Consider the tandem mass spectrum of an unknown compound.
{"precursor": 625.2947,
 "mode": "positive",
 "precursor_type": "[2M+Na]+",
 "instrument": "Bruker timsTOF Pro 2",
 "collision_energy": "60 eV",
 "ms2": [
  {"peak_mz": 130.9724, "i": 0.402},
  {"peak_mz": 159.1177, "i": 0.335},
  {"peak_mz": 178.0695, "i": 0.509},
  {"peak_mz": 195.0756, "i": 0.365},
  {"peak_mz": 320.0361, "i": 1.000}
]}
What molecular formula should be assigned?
C15H19N5O2
What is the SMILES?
CC1(C)COCCN1C(=O)Cn1nnc(-c2ccccc2)n1
Which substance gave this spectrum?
1-(3,3-dimethylmorpholin-4-yl)-2-(5-phenyl-2H-1,2,3,4-tetrazol-2-yl)ethan-1-one
